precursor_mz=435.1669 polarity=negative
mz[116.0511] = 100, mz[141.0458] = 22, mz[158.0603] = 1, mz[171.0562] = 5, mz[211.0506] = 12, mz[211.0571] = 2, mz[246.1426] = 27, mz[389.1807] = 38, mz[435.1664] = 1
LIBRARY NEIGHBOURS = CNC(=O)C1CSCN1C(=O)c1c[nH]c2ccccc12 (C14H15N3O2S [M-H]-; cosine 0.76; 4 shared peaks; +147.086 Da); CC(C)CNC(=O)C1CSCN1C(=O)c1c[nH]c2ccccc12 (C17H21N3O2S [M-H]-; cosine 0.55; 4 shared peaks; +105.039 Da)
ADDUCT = [M-H]-
CANDIDATE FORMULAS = C21H26F2N4O2S (-0.6 ppm), C12H28F3N8O2PS (-0.9 ppm), C17H34F2O6S2 (-5.3 ppm); 197 CHNOPSFCl formulas within 10 ppm
FORMULA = C21H26F2N4O2S
RDBE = 10
SMILES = C(C(F)F)N(C)C1CCN(C(=O)C2CSCN2C(=O)c2c[nH]c3ccccc23)CC1
INSTRUMENT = Bruker timsTOF Pro 2
COLLISION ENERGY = 40 eV
CCS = 196.8
